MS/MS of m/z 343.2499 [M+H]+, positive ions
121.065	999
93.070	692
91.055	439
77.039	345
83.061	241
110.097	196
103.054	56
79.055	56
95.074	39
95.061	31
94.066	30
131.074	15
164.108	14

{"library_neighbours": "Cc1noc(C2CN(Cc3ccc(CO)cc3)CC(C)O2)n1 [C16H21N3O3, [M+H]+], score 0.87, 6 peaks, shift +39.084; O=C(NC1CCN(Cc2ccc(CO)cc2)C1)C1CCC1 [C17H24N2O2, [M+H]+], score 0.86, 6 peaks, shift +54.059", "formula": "C20H30N4O", "fragments": "121.065 C8H9O+, 110.097 C7H12N+, 103.054 C8H7+, 93.070 C7H9+, 91.055 C7H7+, 83.061 C4H7N2+, 79.055 C6H7+, 77.039 C6H5+", "diagnostic_ions": "91.055 = benzyl/tropylium; 77.039 = phenyl", "rdbe": "8", "smiles": "CN(Cc1ccc(CO)cc1)CC1CCCN(C)C1c1cncn1C", "instrument": "Bruker timsTOF Pro 2", "collision_energy": "60 eV", "ccs": "176.9"}
